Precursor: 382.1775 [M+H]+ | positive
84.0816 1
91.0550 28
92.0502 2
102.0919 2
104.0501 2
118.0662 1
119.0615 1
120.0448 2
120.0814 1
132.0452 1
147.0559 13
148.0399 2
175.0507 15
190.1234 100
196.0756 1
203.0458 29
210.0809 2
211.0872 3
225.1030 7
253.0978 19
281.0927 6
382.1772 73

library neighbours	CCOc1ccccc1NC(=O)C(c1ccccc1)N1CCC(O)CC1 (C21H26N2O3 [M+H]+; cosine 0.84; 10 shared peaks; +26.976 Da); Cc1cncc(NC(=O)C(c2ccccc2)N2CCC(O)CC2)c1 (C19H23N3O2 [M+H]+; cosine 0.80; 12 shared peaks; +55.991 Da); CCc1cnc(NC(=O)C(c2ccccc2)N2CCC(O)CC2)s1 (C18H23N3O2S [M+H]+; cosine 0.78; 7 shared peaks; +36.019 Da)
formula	C21H23N3O4
fragments	253.0978 C15H13N2O2+; 203.0458 C10H7N2O3+; 190.1234 C12H16NO+; 175.0507 C9H7N2O2+; 91.0550 C7H7+
smiles	O=C1COc2c(cccc2NC(=O)C(c2ccccc2)N2CCC(O)CC2)N1
instrument	Bruker timsTOF Pro 2
collision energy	20/40/60 eV combined
